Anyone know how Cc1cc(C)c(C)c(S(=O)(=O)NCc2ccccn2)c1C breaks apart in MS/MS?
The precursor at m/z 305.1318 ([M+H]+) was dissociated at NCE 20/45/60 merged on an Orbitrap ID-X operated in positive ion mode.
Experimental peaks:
[305.1321, 100]
[171.0223, 76]
[133.1011, 74]
[107.0602, 33]
[79.0414, 31]
[108.0680, 27]
[105.0696, 25]
[110.0599, 14]
[151.1117, 12]
[91.0540, 7]
[111.0313, 4]
[134.1089, 4]
[80.0492, 4]
[131.0854, 4]
[161.1073, 4]
[118.0775, 4]
[93.0571, 3]
[93.0696, 3]
[115.0540, 2]
[92.0493, 2]
